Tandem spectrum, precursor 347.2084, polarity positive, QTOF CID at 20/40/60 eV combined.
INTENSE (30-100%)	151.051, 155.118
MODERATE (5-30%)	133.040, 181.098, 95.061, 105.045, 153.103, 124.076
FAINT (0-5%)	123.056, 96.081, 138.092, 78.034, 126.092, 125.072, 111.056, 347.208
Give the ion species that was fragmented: [M+H]+. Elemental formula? C18H26N4O3. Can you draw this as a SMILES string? Cc1cnc(OC(C)C)c(NC(=O)N2CCCC3C(=O)N(C)CC32)c1.
